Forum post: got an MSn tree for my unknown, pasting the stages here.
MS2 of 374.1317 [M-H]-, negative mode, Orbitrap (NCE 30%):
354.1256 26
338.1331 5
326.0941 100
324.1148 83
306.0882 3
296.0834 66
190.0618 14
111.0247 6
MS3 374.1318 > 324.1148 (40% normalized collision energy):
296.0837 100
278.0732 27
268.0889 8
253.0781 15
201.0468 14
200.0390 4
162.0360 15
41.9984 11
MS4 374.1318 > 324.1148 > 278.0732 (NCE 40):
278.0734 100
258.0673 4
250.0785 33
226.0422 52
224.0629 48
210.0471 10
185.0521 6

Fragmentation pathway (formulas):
C19H18F2N3O3- -(CH3FO)-> C18H15FN3O2- -(C2H6O)-> C16H9FN3O-
1. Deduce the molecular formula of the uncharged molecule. C19H19F2N3O3
2. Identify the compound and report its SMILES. O=C(NCc1nc2c(c(=O)[nH]1)COCC2)C1(c2c(F)cccc2F)CCC1
